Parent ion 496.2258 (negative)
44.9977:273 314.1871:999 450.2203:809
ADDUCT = [M+HCOO]-
CANDIDATE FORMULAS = C26H30FN3O3 (+1.1 ppm), C23H35Cl2N5 (+1.4 ppm), C18H34FN5O5S (+2.5 ppm), C19H38F4NO2PS (-4.7 ppm), C21H39ClNO5P (+4.8 ppm); 62 CHNOPSFCl formulas within 5 ppm
FORMULA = C26H30FN3O3
GROUPS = amide, lactam, benzene ring, piperidine, aryl fluoride
SMILES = O=C(NC(CN1CCCC1=O)c1ccccc1)C1CCCN(C(=O)Cc2ccc(F)cc2)C1
INSTRUMENT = Orbitrap ID-X
COLLISION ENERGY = 20% (normalized)
